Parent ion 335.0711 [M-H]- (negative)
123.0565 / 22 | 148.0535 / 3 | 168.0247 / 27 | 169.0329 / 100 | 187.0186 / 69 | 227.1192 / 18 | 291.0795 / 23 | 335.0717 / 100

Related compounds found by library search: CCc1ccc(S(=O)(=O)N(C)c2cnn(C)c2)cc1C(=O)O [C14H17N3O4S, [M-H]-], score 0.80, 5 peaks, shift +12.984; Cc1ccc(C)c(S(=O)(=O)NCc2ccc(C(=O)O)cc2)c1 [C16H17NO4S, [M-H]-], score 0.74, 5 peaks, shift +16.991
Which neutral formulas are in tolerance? C15H16N2O5S (+1.1 ppm), C9H19Cl2FN4O4 (+4.9 ppm), C9H14F2N8S2 (+9.8 ppm); 102 CHNOPSFCl formulas within 10 ppm
Neutral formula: C15H16N2O5S
Which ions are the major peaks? 291.0795 C14H15N2O3S-; 187.0186 C6H7N2O3S-; 169.0329 C8H9O2S-; 168.0247 C8H8O2S-; 148.0535 C9H8O2-; 123.0565 C6H7N2O-
Structure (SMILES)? Cc1cc(C)c(S(=O)(=O)Nc2ccc(=O)n(C)c2)cc1C(=O)O
Instrument: Bruker timsTOF Pro 2
Collision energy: 20 eV
Collision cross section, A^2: 174.7
